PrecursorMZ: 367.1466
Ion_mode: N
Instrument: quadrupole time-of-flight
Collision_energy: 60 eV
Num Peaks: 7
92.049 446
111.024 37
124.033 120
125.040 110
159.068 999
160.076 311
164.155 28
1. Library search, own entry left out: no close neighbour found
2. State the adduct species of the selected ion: [M-H]-
3. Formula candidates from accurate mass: C21H21FN2O3 (+0.7 ppm), C13H25FN4O5S (+2.5 ppm), C17H25F4O2P (+2.8 ppm), C16H27F2O5P (-6.9 ppm), C10H21FN8O6 (-8.0 ppm); 83 CHNOPSFCl formulas within 10 ppm
4. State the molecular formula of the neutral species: C21H21FN2O3
5. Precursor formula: C21H20FN2O3-
6. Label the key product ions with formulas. 160.076 C10H10NO-, 159.068 C10H9NO-, 125.040 C10H5-, 124.033 C7H5FO-, 92.049 C6H6N-
7. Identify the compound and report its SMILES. C1CCC(NC(=O)c2ccc(NC(=O)C3CC3)cc2)c2cccc(F)c2O1
